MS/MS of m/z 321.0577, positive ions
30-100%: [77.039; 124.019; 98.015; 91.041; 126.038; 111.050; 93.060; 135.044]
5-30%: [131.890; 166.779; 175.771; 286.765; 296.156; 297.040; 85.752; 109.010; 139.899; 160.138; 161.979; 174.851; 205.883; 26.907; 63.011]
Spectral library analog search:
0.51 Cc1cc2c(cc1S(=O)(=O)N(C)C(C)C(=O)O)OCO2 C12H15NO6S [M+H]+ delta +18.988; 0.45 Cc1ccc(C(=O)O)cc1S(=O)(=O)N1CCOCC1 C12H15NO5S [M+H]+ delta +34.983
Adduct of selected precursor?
[M+H]+
Chemical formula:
C11H16N2O5S2
Best-matching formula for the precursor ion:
C11H17N2O5S2+
Annotated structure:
CC(=O)NCCc1ccc(S(=O)(=O)NC(C)C(=O)O)s1
Instrument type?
Bruker timsTOF Pro 2
Energy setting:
60 eV
Collision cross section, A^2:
174.1
